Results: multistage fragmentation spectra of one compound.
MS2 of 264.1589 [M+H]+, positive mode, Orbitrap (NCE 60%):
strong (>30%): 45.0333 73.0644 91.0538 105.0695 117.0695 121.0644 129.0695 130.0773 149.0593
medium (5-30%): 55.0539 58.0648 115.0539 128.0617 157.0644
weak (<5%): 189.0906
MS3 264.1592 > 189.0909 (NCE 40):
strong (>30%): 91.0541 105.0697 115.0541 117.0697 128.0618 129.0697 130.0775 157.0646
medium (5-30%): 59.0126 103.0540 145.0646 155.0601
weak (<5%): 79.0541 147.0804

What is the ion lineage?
C15H22NO3+ -(C3H9NO)-> C12H13O2+
FORMULA: C15H21NO3
SMILES: CCOC1CCNC(c2ccc(C(=O)OC)cc2)C1
